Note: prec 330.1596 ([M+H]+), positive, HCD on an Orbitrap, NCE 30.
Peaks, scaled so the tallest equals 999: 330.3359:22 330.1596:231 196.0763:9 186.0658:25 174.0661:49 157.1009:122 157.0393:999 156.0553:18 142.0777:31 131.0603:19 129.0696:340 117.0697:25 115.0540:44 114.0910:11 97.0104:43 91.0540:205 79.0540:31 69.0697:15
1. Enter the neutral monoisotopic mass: 329.1528
2. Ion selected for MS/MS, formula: C21H20N3O+
3. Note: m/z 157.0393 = C9H5N2O+
4. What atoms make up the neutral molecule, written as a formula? C21H19N3O
5. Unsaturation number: 14
6. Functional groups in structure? amide; benzene ring
7. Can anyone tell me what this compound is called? 6-{6-phenyl-2-azaspiro[3.3]heptane-2-carbonyl}quinoxaline
8. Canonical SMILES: O=C(c1ccc2nccnc2c1)N1CC2(CC(c3ccccc3)C2)C1
